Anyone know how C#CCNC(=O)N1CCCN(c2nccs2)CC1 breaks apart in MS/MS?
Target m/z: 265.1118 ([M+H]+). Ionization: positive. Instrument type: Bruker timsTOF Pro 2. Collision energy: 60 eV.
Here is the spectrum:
(86.006, 34) <C3H4NS+>
(99.014, 14)
(100.009, 6) <C3H4N2S+>
(100.022, 29)
(101.017, 11) <C3H5N2S+>
(111.001, 17) <C4H3N2S+>
(113.017, 100) <C4H5N2S+>
(125.017, 25) <C5H5N2S+>
(127.033, 37) <C5H7N2S+>
(139.034, 6) <C6H7N2S+>
(141.049, 9) <C6H9N2S+>
Collision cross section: 150.5
